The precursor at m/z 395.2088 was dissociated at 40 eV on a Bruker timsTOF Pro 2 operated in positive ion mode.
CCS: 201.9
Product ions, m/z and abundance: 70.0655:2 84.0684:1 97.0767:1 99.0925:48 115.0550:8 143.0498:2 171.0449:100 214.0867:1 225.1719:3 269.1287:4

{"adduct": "[M+H]+", "formula": "C22H26N4O3", "rdbe": "12", "groups": "amide; phenol; tertiary amine; benzene ring; piperazine", "smiles": "CC(C)(C)c1nc(CN2CCN(C(=O)c3cc4ccccc4cc3O)CC2)no1"}
